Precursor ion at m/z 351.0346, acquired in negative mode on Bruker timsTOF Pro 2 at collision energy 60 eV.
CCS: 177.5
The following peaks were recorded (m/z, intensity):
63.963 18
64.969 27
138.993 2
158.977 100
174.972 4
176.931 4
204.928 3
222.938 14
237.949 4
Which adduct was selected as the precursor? [M-H]-. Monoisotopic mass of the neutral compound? 352.0415. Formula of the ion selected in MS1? C13H17Cl2N2O3S-. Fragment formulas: 158.977 C7H5Cl2-, 64.969 HO2S-, 63.963 O2S-. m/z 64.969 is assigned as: HO2S-. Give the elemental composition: C13H18Cl2N2O3S. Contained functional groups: tertiary amine; sulfonamide; benzene ring; morpholine; aryl chloride. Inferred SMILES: Cc1cc(Cl)c(Cl)cc1S(=O)(=O)NCCN1CCOCC1.
